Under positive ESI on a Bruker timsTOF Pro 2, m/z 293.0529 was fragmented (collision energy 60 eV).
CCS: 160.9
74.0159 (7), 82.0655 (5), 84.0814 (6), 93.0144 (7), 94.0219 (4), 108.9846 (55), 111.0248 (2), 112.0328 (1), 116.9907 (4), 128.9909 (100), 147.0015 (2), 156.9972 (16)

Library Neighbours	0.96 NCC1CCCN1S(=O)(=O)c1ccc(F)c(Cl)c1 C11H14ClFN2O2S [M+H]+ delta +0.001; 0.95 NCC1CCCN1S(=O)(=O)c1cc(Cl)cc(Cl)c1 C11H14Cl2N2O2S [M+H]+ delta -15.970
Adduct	[M+H]+
Neutral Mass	292.0449
Formula	C11H14ClFN2O2S
Smiles	NCC1CCCN1S(=O)(=O)c1cc(F)ccc1Cl
